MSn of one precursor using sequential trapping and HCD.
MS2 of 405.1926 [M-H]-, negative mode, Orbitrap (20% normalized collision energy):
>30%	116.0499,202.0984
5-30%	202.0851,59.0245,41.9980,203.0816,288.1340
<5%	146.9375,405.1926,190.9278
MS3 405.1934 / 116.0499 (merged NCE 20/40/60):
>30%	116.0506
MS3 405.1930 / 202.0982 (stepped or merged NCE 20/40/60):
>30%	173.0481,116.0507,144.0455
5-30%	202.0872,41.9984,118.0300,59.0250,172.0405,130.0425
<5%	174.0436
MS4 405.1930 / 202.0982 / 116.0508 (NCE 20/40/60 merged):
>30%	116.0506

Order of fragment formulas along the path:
C23H25N4O3-, minus C15H19N3O3 gives C8H6N-
C23H25N4O3-, minus C12H13NO2 gives C11H12N3O-, minus C3H6N2O gives C8H6N-
Assigned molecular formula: C23H26N4O3. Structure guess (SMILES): CCOc1ccc(N2CC(NC(=O)NCCn3ccc4ccccc43)CC2=O)cc1.
